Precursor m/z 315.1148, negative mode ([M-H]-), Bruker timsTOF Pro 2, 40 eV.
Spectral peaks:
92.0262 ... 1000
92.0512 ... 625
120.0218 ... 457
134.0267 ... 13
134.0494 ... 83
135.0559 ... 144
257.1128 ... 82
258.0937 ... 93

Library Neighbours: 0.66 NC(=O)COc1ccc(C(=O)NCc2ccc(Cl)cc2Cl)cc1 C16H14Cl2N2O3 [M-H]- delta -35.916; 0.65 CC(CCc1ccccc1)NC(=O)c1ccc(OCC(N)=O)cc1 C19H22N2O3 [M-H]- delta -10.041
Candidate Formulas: C17H17FN2O3 (-0.8 ppm), C9H24N4O4S2 (-5.8 ppm), C14H24ClF3S (-5.9 ppm); 53 CHNOPSFCl formulas within 10 ppm
Formula: C17H17FN2O3
Rdbe: 10
Smiles: C(=O)(NCc1ccc(C)c(F)c1)c1ccc(OCC(N)=O)cc1
